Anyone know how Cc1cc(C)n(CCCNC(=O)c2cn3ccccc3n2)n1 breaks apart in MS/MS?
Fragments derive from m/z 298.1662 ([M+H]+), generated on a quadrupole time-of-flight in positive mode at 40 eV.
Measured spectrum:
<mass>109.077 117.045 137.108 144.056 145.040 163.051 174.067 202.098</mass>
<int>0.03 0.03 0.13 0.10 1.00 0.02 0.19 0.10</int>
<ion>"C6H9N2+" "C7H5N2+" "C8H13N2+" "C8H6N3+" "C8H5N2O+" "" "C9H8N3O+" "C11H12N3O+"</ion>
